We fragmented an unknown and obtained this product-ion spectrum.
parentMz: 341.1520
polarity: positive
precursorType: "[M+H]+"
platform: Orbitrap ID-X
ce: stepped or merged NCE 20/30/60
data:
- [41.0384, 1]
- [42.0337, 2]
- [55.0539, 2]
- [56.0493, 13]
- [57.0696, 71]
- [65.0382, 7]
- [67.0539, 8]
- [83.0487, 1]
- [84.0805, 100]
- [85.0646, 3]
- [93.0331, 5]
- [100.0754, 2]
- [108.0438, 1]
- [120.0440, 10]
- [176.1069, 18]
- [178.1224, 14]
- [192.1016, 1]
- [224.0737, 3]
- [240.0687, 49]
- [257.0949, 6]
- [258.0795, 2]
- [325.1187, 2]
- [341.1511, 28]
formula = C16H24N2O4S
smiles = O1CCCC1CNS(=O)(=O)c1ccc(NC(=O)C(C)(C)C)cc1
